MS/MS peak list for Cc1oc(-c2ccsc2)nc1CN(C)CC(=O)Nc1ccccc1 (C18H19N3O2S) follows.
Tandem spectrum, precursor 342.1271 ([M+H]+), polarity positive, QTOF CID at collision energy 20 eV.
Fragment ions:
+++ (30-100%): 178.033 [C9H8NOS+]
++ (5-30%): 342.127 [C18H20N3O2S+], 221.075 [C11H13N2OS+], 180.030, 165.103 [C9H13N2O+]
+ (0-5%): 271.090
Collision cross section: 182.4
